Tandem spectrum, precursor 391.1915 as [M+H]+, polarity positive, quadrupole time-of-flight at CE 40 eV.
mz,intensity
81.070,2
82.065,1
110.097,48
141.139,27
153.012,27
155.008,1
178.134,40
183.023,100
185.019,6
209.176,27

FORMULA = C18H26N6O2S
SMILES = CN(C(=O)Nc1nc2c(s1)COCC2)C1CCN(CCn2cccn2)CC1
